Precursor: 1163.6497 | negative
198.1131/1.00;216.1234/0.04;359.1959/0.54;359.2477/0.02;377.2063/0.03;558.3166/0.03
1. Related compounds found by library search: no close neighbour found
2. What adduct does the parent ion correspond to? [M+HCOO]-
3. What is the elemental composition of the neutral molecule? C60H90N6O14
4. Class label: Depsipeptides
5. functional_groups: lactone, lactam, aniline nitrogen, benzene ring, morpholine
6. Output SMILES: CC(C)CC1C(=O)OC(Cc2ccc(N3CCOCC3)cc2)C(=O)N(C)C(CC(C)C)C(=O)OC(C)C(=O)N(C)C(CC(C)C)C(=O)OC(Cc2ccc(N3CCOCC3)cc2)C(=O)N(C)C(CC(C)C)C(=O)OC(C)C(=O)N1C
7. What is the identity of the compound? Emodepside
8. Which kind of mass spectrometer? Orbitrap ID-X
9. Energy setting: 20% (normalized)
